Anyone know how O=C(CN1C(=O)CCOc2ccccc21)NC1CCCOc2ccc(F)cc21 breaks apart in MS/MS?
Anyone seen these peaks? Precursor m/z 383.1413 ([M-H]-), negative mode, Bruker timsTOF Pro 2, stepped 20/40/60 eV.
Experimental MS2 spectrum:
MAJOR (>30%):
176.0705 [C10H10NO2-], 300.1044 [C17H15FNO3-], 383.1408 [C21H20FN2O4-]
MODERATE (5-30%):
92.0262 [C6H4O-], 93.0347 [C6H5O-], 111.0259 [C6H4FO-], 120.0219 [C7H4O2-], 147.0323 [C8H5NO2-], 158.0611 [C10H8NO-], 163.0564 [C10H8FO-], 263.1197 [C14H16FN2O2-]
MINOR (<5%):
100.0399 [C4H6NO2-], 111.0222, 136.0397 [C7H6NO2-]
CCS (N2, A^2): 202.3
